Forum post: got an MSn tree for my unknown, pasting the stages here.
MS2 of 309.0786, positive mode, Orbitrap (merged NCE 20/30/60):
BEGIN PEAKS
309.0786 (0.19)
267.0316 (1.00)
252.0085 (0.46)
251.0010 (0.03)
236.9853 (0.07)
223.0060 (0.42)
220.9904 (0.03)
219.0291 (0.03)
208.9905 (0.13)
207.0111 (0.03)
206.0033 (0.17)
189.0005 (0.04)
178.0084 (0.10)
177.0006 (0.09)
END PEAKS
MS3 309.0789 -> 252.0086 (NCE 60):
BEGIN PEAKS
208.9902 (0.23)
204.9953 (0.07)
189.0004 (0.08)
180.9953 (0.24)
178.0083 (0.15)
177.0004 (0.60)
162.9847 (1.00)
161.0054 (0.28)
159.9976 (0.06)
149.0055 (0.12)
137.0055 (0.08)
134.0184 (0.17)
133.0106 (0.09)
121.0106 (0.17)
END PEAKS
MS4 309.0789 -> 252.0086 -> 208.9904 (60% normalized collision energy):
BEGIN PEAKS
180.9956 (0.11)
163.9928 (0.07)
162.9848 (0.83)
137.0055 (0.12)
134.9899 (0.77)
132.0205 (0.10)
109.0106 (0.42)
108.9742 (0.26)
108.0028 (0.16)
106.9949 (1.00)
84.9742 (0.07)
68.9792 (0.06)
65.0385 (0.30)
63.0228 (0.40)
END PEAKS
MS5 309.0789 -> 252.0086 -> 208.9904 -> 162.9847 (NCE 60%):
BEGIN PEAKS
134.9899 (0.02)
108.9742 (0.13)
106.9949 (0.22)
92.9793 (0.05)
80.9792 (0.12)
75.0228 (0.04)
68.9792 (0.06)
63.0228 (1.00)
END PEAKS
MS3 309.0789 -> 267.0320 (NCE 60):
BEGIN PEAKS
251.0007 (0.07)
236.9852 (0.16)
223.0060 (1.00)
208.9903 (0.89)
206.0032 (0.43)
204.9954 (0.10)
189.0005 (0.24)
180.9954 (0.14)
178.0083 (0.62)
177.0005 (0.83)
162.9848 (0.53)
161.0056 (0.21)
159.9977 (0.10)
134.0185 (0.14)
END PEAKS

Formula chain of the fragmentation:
C15H17O5S+ -(C4H9)-> C11H8O5S+ -(C2H3O)-> C9H5O4S+ -(CH2O2)-> C8H3O2S+
C15H17O5S+ -(C3H6)-> C12H11O5S+
Which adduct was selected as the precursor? [M+H]+
Give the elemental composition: C15H16O5S
Any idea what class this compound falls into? Isothiochromenes
Top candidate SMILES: COc1ccc2cc(C(=O)OC(C)C)sc(=O)c2c1OC
